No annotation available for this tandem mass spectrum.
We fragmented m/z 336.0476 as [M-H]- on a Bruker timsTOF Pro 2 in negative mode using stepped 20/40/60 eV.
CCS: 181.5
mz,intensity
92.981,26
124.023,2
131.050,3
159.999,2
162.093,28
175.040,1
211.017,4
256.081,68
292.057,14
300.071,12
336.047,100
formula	C16H16ClNO3S
smiles	CN(Cc1ccc(Cl)s1)C(=O)CCc1ccc(C(=O)O)cc1
